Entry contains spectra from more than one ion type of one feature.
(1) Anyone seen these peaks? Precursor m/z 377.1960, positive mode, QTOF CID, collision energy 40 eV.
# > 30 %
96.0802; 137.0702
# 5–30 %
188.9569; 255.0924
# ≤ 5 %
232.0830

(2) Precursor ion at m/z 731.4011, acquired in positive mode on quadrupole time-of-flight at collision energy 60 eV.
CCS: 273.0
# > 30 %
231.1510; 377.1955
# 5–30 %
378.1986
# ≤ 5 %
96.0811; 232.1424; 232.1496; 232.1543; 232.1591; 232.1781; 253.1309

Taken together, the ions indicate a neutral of 354.2068 from 377.1960 as [M+Na]+, 354.2059 from 731.4011 as [2M+Na]+.
formula: C20H26N4O2
fragments: from the [2M+Na]+ precursor, 377.1955 C20H26N4NaO2+, 253.1309 C14H18N2NaO+, 231.1510 C14H19N2O+, 96.0811 C6H10N+
smiles: CN(C(=O)CN1CCCCC1c1nnc(C2CCC2)o1)c1ccccc1
